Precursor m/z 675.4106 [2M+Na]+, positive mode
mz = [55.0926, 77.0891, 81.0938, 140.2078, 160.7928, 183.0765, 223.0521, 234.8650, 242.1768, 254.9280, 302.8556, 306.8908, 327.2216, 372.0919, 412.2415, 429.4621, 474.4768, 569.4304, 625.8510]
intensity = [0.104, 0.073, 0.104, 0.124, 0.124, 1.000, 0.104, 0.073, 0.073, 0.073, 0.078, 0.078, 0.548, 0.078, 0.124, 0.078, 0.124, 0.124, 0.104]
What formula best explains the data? C19H26N4O. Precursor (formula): C38H52N8NaO2+. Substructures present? urea; benzene ring; pyrazole. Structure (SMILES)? CCC1CCCN(C(=O)Nc2cn(-c3ccccc3)nc2C)CC1. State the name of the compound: 4-ethyl-N-(3-methyl-1-phenyl-1H-pyrazol-4-yl)azepane-1-carboxamide. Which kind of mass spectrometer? Bruker timsTOF Pro 2. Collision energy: 60 eV. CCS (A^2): 292.1.
